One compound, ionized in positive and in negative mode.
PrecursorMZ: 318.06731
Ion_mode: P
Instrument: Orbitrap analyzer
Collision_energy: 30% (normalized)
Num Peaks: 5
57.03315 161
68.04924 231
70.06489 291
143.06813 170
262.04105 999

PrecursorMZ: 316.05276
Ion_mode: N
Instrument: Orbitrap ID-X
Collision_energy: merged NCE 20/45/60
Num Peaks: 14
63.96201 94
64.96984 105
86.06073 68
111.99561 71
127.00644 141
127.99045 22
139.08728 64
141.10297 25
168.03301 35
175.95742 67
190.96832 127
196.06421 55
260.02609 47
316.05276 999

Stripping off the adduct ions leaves 317.0600 from 318.06731 as [M+H]+, 317.0600 from 316.05276 as [M-H]-.
Best-fit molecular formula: C12H16ClN3O3S
Which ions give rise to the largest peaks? from the [M+H]+ precursor, 262.04105 C9H13ClN3O2S+, 70.06489 C4H8N+, 68.04924 C4H6N+, 57.03315 C3H5O+
Structure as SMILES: C1C(NS(=O)(=O)c2cncc(Cl)c2)CCN1C(=O)CC
